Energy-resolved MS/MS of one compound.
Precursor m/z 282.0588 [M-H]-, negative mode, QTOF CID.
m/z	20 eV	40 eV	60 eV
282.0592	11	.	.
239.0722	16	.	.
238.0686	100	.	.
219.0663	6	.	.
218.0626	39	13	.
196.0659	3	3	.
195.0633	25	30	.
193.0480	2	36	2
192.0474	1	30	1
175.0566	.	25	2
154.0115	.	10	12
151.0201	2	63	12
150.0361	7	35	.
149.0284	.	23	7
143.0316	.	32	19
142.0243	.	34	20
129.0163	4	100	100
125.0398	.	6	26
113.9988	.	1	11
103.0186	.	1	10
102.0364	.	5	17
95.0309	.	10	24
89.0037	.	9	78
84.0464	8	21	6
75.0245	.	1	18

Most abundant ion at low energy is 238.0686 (C12H10F2NO2-); at high energy it is 129.0163 (C6H3F2O-).
{"fragments": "238.0686 C12H10F2NO2-; 218.0626 C12H9FNO2-; 193.0480 C11H7F2O-; 154.0115 C7H2F2NO-; 150.0361 C8H5FNO-; 149.0284 C8H4FNO-; 143.0316 C7H5F2O-; 142.0243 C7H4F2O-", "formula": "C13H11F2NO4", "smiles": "O=C(O)C1(C(=O)NC2COc3cc(F)cc(F)c32)CC1"}
